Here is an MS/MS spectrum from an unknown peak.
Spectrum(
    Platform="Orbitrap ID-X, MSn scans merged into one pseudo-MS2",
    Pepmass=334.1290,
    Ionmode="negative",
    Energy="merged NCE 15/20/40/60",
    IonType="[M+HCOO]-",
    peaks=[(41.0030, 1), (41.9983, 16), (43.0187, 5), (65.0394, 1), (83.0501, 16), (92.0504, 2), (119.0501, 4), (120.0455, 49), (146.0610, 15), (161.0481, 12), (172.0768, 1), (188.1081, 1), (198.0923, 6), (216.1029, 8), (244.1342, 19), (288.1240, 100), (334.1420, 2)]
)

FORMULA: C16H19NO4
SMILES: C12(CC(OCC)C1)CC2NC(=O)c1cccc(C(=O)O)c1
